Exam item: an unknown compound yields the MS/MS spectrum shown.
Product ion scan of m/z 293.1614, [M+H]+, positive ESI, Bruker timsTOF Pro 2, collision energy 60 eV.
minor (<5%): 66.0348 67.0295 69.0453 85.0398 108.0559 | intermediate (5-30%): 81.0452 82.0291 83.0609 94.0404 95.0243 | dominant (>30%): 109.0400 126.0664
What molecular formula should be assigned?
C14H20N4O3
What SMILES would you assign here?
COc1nccc(NC(=O)NC2CCOC(C3CC3)C2)n1
